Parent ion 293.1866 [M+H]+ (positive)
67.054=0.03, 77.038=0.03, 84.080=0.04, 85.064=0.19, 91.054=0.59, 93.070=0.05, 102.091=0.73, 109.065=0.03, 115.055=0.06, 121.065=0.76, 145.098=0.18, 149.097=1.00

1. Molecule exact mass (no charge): 292.1787
2. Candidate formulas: C13H25FN2O4 (-1.8 ppm), C16H24N2O3 (+2.2 ppm), C15H29ClO3 (-4.1 ppm), C16H24F4 (-7.2 ppm); 13 CHNOPSFCl formulas within 10 ppm
3. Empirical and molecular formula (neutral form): C16H24N2O3
4. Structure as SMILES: COc1ccccc1C(C)(C)NC(=O)NCC1CCCO1
5. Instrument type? Bruker timsTOF Pro 2
6. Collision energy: 20/40/60 eV combined
7. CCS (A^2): 165.4
